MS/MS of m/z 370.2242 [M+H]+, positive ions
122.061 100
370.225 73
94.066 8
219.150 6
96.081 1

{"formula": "C20H27N5O2", "fragments": "219.150 C13H19N2O+, 122.061 C7H8NO+, 94.066 C6H8N+", "smiles": "COc1ccc(CN2CCCC(N(Cc3cncnc3)C(C)=O)CC2)cn1", "instrument": "Bruker timsTOF Pro 2", "collision_energy": "stepped 20/40/60 eV", "ccs": "190.8"}
